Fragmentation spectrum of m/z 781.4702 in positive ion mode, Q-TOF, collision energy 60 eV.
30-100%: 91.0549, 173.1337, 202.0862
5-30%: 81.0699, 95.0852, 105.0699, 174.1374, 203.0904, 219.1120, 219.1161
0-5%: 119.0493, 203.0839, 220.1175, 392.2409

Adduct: [2M+H]+
Formula: C25H30N2O2
Fragments: 202.0862 C12H12NO2+; 173.1337 C13H17+; 105.0699 C8H9+; 95.0852 C7H11+; 91.0549 C7H7+
Smiles: O=C(NC(c1ccccc1)C1CCCCC1)c1cccc(CN2CCCC2=O)c1
